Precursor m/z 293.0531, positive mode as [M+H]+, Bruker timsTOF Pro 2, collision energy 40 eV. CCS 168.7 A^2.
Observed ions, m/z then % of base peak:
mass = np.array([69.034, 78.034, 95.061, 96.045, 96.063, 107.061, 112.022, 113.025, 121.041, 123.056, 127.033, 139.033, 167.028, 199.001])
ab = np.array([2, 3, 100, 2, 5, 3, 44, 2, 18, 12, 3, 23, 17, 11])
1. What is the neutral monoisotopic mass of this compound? 292.0453
2. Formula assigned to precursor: C12H13N4OS2+
3. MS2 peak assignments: 167.028 C7H7N2OS+; 139.033 C6H7N2S+; 123.056 C6H7N2O+; 121.041 C6H5N2O+; 95.061 C5H7N2+
4. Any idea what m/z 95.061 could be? C5H7N2+
5. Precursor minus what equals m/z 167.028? C5H6N2S
6. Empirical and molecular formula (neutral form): C12H12N4OS2
7. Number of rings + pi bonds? 9
8. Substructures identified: amide, thioether, pyridine
9. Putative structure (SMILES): O=C(CSc1nnc(C2CC2)s1)Nc1ccncc1
